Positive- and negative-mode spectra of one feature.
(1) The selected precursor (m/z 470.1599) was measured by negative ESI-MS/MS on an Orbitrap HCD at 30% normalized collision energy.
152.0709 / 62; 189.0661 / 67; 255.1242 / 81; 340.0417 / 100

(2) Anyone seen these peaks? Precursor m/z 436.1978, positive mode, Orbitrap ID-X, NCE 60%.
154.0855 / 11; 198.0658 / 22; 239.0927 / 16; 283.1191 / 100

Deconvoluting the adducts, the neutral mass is 435.1905 from 470.1599 as [M+Cl]-, 435.1905 from 436.1978 as [M+H]+.
FORMULA	C23H25N5O4
FRAGMENTS	from the [M+Cl]- precursor, 255.1242 C14H15N4O-
SMILES	COc1cc(NC(=O)Nc2cccc(-c3ccc(N4CCOCC4)nn3)c2)cc(OC)c1
NAME	3-(3,5-DIMETHOXYPHENYL)-1-{3-[6-(MORPHOLIN-4-YL)PYRIDAZIN-3-YL]PHENYL}UREA
